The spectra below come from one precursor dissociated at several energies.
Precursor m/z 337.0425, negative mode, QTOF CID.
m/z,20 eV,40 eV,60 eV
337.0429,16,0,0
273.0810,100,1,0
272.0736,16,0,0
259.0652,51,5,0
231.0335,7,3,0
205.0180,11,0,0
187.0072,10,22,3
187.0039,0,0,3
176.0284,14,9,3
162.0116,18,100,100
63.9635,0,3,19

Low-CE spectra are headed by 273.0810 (C15H14ClN2O-); high-CE spectra are headed by 162.0116 (C9H5ClN-).
Q: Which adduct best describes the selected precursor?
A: [M-H]-
Q: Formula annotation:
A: C15H15ClN2O3S
Q: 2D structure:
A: Clc1ccc2c(C(=O)NC3CS(=O)(=O)C3(C)C)ccnc2c1
